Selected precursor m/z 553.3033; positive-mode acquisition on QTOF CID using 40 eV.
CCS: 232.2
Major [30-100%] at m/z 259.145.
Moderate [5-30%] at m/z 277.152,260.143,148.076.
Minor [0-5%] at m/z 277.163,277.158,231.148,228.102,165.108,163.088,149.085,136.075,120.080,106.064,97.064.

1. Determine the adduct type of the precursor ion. [2M+H]+
2. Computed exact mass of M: 276.1474
3. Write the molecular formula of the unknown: C15H20N2O3
4. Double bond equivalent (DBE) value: 7
5. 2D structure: CNC(=O)c1ccc(CNC(=O)C2CC(C)(O)C2)cc1
